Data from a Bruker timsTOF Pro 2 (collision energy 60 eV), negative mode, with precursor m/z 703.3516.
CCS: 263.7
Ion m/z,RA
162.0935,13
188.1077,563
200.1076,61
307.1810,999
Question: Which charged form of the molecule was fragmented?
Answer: [2M-H]-
Question: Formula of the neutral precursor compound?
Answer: C21H24N2O3
Question: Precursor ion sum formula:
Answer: C42H47N4O6-
Question: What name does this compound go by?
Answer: (2S)-2-[(1-benzylpiperidin-3-yl)formamido]-2-phenylacetic acid
Question: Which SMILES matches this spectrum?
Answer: O=C(NC(C(=O)O)c1ccccc1)C1CCCN(Cc2ccccc2)C1
